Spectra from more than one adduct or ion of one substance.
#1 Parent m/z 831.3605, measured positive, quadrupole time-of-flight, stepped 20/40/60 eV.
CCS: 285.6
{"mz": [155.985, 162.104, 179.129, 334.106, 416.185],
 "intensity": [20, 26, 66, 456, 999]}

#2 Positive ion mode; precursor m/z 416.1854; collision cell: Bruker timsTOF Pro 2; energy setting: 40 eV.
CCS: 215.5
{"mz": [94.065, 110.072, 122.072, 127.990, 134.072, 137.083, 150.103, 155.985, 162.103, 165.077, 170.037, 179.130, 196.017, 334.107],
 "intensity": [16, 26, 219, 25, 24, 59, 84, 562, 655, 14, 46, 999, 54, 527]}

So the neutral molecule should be 415.1766 from 831.3605 as [2M+H]+, 415.1781 from 416.1854 as [M+H]+.
{"formula": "C21H26ClN5O2", "fragments": "from the [M+H]+ precursor, 334.107 C15H17ClN5O2+; 179.130 C9H15N4+; 162.103 C9H12N3+; 155.985 C6H3ClNO2+; 122.072 C6H8N3+", "smiles": "O=C(NCc1nnc(C2CC2)n1C1CC1)c1cnc(OC2CCCCC2)c(Cl)c1"}
